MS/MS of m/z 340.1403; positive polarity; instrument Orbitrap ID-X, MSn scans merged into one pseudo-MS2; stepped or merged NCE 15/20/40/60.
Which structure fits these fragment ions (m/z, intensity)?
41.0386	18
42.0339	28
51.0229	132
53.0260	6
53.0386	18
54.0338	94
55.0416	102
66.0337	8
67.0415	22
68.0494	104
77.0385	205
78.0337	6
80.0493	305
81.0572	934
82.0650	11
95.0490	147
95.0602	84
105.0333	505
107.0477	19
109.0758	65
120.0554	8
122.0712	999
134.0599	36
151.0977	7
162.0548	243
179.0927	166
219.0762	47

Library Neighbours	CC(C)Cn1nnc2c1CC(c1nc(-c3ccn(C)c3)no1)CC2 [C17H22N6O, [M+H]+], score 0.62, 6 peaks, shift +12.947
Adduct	[M+H]+
Neutral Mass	339.1331
Formula	C17H17N5O3
Smiles	Cn1cccc1-c1noc(CNC(=O)CNC(=O)c2ccccc2)n1
